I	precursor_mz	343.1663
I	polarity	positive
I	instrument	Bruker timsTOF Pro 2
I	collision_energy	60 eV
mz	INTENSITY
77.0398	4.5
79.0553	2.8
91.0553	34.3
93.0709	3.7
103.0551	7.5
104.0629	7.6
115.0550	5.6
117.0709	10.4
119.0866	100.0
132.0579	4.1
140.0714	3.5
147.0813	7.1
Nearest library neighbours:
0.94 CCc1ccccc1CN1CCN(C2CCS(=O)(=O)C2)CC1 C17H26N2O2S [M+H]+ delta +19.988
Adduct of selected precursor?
[M+H]+
What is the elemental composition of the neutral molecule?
C19H22N2O4
Molecular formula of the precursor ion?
C19H23N2O4+
Major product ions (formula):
147.0813 C10H11O+; 119.0866 C9H11+; 117.0709 C9H9+; 115.0550 C9H7+; 104.0629 C8H8+; 103.0551 C8H7+; 91.0553 C7H7+; 77.0398 C6H5+
Which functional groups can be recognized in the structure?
amide, methoxy, benzene ring
Identify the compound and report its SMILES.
COCc1cc(C2CN(C(=O)C3Cc4cc(C)c(C)cc4O3)C2)no1
